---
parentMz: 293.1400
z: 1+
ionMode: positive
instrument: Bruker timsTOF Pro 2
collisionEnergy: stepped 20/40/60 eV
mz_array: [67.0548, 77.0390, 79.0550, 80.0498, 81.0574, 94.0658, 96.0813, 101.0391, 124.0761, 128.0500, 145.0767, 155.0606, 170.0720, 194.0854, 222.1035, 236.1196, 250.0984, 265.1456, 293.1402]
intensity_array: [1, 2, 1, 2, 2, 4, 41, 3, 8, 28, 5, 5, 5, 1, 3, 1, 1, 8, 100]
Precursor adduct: [M+H]+
Monoisotopic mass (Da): 292.1324
What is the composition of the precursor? C17H17N4O+
Which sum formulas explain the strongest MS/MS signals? 265.1456 C16H17N4+; 170.0720 C10H8N3+; 128.0500 C9H6N+; 96.0813 C6H10N+; 94.0658 C6H8N+
What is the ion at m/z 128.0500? C9H6N+
Neutral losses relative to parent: CO (carbon monoxide) to 265.1456
Anyone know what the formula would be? C17H16N4O
How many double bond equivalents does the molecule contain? 12
Identify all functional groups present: tertiary amine; benzene ring; pyridine; piperidine; pyrrolidine
SMILES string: c1ccc2c(-c3noc(C45CCN(CC4)C5)n3)nccc2c1
